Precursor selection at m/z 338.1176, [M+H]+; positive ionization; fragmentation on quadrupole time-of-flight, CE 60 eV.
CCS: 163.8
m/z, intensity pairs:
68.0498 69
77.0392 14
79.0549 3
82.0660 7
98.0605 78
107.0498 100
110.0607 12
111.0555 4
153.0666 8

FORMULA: C15H19N3O4S
RDBE: 8
SMILES: Cc1noc(C)c1CNC(=O)NCc1ccc(S(C)(=O)=O)cc1
